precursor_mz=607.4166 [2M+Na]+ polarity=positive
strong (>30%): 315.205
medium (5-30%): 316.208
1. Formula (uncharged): C17H28N2O2
2. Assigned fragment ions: 315.205 C17H28N2NaO2+
3. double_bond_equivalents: 5
4. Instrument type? Bruker timsTOF Pro 2
5. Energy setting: 40 eV
6. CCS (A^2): 249.9
